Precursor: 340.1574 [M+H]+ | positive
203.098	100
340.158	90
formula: C18H18FN5O
fragments: 203.098 C12H12FN2+
groups: amide, aniline nitrogen, nitrile, benzene ring, piperidine, aryl fluoride
smiles: Cc1cnc(C(=O)NC2CCCN(c3ccc(C#N)cc3F)C2)cn1
instrument: Bruker timsTOF Pro 2
collision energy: 20 eV
ccs: 183.4
